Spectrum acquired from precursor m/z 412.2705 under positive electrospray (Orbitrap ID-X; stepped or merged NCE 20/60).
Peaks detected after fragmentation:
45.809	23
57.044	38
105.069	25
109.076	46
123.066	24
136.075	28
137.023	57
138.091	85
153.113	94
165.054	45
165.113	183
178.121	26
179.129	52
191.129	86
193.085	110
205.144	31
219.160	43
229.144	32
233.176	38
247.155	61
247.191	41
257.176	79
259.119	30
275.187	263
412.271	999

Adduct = [M+H]+
Formula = C23H33N5O2
Name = N-(4-ethoxyphenyl)-3-{1-[6-(propylamino)pyrimidin-4-yl]piperidin-4-yl}propanamide
Smiles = CCCNc1cc(N2CCC(CCC(=O)Nc3ccc(OCC)cc3)CC2)ncn1
